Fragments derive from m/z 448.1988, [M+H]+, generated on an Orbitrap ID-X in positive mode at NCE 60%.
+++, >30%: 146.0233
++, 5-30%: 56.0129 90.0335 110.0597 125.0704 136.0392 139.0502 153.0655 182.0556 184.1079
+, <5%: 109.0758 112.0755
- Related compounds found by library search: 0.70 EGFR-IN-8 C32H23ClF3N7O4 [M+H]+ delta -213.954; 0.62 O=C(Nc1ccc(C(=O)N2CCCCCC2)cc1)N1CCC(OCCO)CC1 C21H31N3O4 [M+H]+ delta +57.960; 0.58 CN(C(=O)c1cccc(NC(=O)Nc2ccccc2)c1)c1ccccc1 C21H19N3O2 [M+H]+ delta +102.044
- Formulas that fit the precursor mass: C17H31F2NO10 (-0.2 ppm), C24H25N5O4 (+1.9 ppm), C16H29N7O6S (+3.4 ppm), C16H36Cl2N5O3P (-3.9 ppm), C23H29NO8 (+4.9 ppm); 77 CHNOPSFCl formulas within 5 ppm
- Neutral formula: C24H25N5O4
- Can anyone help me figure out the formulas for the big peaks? 184.1079 C8H14N3O2+; 153.0655 C7H9N2O2+; 146.0233 C8H4NO2+; 139.0502 C6H7N2O2+; 136.0392 C7H6NO2+; 110.0597 C6H8NO+; 90.0335 C6H4N+; 56.0129 C2H2NO+
- Which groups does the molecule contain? amide, imide, urea, benzene ring, piperidine
- Connectivity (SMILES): CN1C(=O)NC2(CCN(C(=O)Nc3cccc(C(=O)N4CCc5ccccc54)c3)CC2)C1=O
